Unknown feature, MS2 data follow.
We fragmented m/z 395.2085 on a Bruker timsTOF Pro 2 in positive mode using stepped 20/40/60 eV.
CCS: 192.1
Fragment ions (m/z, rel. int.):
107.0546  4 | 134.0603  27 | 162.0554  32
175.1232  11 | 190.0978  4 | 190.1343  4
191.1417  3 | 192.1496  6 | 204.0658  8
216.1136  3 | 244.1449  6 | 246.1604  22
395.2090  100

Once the [M+H]+ adduct is accounted for, M = 395.2085 - 1.0073 = 394.2012 Da.
For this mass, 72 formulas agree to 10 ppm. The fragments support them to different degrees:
C19H27FN4O4 -1.0 ppm, 100%
C13H28FN8O3P +1.6 ppm, 100%
C22H26N4O3 +1.9 ppm, 100%
C16H27N8O2P +4.5 ppm, 100%
Equal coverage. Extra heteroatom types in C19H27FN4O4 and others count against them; C22H26N4O3 stands (+1.9 ppm, RDBE 12).
Explained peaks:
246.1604 C14H20N3O+, loss of C8H7NO2
204.0658 C11H10NO3+, loss of C11H17N3
175.1232 C11H15N2+, loss of C11H12N2O3
162.0554 C9H8NO2+, loss of C13H19N3O
134.0603 C8H8NO+, loss of C14H19N3O2
Cleaved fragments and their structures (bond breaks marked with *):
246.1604 *CCC(=O)NCc1ccnc(N2CCCCC2)c1
204.0658 *C(=O)CCN1C(=O)COc2ccccc21
175.1232 *Cc1ccnc(N2CCCCC2)c1
162.0554 *CN1C(=O)COc2ccccc21
These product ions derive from O=C(CCN1C(=O)COc2ccccc21)NCc1ccnc(N2CCCCC2)c1, molecular formula C22H26N4O3.
